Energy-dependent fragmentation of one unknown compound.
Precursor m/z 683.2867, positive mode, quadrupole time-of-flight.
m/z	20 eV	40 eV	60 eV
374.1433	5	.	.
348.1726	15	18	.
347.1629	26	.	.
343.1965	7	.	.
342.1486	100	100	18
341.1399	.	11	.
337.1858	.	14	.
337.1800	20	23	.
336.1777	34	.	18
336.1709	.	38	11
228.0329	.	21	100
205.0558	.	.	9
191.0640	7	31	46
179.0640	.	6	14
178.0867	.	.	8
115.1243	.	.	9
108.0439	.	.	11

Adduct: [2M+H]+
Fragments: 228.0329 C9H10NO4S+; 108.0439 C6H6NO+
Formula: C15H23N3O4S
Smiles: CNS(=O)(=O)c1cc(C(=O)N2CCN(C)CC2C)ccc1OC
